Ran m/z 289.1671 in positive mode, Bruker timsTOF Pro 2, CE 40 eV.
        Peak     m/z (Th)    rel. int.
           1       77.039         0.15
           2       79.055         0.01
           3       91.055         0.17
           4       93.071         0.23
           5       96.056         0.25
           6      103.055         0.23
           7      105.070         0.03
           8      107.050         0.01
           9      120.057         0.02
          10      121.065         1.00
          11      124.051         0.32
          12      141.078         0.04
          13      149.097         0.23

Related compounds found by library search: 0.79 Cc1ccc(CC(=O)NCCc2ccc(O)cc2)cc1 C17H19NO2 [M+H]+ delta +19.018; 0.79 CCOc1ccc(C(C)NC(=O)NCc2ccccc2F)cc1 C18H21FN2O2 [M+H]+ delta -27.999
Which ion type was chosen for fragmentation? [M+H]+
Predicted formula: C15H20N4O2
Key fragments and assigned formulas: 124.051 C5H6N3O+, 121.065 C8H9O+, 103.055 C8H7+, 96.056 C4H6N3+, 93.071 C7H9+
What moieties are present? amide; benzene ring
Connectivity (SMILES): CCOc1cccc(C(C)NC(=O)Cc2nc(C)n[nH]2)c1
Known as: N-[1-(3-ethoxyphenyl)ethyl]-2-(3-methyl-1H-1,2,4-triazol-5-yl)acetamide
